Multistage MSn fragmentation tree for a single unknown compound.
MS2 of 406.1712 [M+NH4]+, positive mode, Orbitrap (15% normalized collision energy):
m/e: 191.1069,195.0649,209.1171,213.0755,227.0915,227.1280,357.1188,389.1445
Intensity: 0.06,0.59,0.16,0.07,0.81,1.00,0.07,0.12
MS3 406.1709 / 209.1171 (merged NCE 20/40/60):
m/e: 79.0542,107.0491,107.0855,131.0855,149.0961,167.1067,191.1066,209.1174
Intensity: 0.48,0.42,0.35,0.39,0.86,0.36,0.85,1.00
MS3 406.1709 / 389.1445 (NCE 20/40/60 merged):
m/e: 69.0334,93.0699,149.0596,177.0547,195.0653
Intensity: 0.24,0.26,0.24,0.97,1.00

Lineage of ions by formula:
C17H28NO10+, minus C5H11NO7 gives C12H17O3+
C17H28NO10+, minus H3N gives C17H25O10+
What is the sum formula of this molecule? C17H24O10
Biosynthetic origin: Terpenoids / Monoterpenoids / Iridoids monoterpenoids
Top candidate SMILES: COC(=O)C1=COC(OC2OC(CO)C(O)C(O)C2O)C2C(C)CC(=O)C12
Name: Verbenalin
Known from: Verbena officinalis, Verbena hastata, Penstemon secundiflorus and others
